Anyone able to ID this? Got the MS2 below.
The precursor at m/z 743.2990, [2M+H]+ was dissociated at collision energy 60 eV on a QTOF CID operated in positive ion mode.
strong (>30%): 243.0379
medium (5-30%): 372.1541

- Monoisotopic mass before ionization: 371.1457
- Report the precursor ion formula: C34H41F6N6O6+
- Which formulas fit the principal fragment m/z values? 243.0379 C10H6F3N2O2+
- Determine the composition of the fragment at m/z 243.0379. C10H6F3N2O2+
- Predicted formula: C17H20F3N3O3
- Total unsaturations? 8
- Does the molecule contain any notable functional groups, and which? amide; methoxy; benzene ring; pyrrolidine; imidazole; trifluoromethyl
- What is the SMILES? COCC1(C)CCN(C(=O)c2ccc3c(c2)[nH]c(=O)n3CC(F)(F)F)C1
